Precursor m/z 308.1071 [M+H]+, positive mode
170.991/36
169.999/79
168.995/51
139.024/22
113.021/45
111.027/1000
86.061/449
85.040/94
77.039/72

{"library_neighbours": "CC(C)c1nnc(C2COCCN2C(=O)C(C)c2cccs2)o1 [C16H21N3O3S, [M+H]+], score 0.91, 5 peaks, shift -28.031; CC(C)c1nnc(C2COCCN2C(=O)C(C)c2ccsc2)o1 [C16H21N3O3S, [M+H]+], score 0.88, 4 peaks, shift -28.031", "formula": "C14H17N3O3S", "fragments": "111.027 C6H7S+; 86.061 C4H8NO+; 85.040 C3H5N2O+", "smiles": "Cc1nnc(C2COCCN2C(=O)C(C)c2cccs2)o1", "instrument": "Bruker timsTOF Pro 2", "collision_energy": "40 eV", "ccs": "167.1"}
